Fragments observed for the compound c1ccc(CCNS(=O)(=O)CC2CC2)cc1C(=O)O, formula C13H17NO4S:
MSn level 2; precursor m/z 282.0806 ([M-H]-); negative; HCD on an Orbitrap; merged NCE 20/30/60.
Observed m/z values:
ABUNDANT (>30%) | 282.0799 [C13H16NO4S-],134.0276 [C4H8NO2S-],78.9728 [HNO2S-]
LESS ABUNDANT (5-30%) | 135.0447 [C8H7O2-],238.0902 [C12H16NO2S-],91.0548 [C7H7-],64.9698 [HO2S-],63.9619 [O2S-],91.9807 [CH2NO2S-]
LOW ABUNDANCE (<5%) | 119.0167 [C4H7O2S-],79.9807 [H2NO2S-],184.0432 [C8H10NO2S-],93.9599
